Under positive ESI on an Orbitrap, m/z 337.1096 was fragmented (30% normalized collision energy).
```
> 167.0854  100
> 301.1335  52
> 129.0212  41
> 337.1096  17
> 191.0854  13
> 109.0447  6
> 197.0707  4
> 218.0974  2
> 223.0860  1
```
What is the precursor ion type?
[M+H]+
Give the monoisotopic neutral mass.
336.1029
Candidate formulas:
C12H18ClF5N2O (-1.4 ppm), C18H21FOS2 (+1.6 ppm), C20H17ClN2O (-1.8 ppm), C7H22Cl2N8OS (+2.6 ppm), C8H22FN4O5PS (-2.8 ppm); 42 CHNOPSFCl formulas within 5 ppm
Deduce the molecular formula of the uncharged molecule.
C20H17ClN2O
Best-matching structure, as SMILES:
O=C(CC(c1ccccc1)c1ccccc1)Nc1cccnc1Cl
Compound:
N-(2-chloropyridin-3-yl)-3,3-diphenylpropanamide
